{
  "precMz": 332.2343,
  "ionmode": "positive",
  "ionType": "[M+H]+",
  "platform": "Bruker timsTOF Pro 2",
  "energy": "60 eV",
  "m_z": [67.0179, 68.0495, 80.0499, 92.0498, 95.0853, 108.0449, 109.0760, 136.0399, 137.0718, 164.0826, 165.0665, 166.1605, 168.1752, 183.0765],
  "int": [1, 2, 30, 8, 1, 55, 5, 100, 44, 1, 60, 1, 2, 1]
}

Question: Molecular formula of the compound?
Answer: C19H29N3O2
Question: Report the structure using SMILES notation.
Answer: C1CCC2(CC1)CCCN(C(=O)c1c(C)c(C)nn(C)c1=O)CC2
